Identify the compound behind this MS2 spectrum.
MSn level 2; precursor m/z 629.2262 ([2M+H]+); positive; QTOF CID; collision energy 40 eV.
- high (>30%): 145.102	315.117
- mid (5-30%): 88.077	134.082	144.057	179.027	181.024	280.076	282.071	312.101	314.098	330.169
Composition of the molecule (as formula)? C17H18N2O2S. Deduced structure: Cc1ccccc1C(NC(=O)c1cc(C(N)=O)cs1)C1CC1.
